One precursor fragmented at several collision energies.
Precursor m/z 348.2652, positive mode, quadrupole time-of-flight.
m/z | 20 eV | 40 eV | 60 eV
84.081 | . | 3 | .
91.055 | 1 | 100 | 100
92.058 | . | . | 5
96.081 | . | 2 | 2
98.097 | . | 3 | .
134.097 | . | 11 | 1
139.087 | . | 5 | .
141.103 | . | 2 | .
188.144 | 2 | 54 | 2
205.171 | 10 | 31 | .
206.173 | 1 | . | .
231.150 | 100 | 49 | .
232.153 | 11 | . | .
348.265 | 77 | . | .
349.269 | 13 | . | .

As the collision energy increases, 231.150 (C14H19N2O+) gives way to 91.055 (C7H7+) as the dominant ion.
1. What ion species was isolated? [M+H]+
2. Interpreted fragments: 231.150 C14H19N2O+, 205.171 C13H21N2+, 188.144 C13H18N+, 134.097 C9H12N+, 91.055 C7H7+
3. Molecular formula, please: C20H33N3O2
4. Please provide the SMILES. CC(C)C(C)(CO)NC(=O)NCC1CCCN(Cc2ccccc2)C1
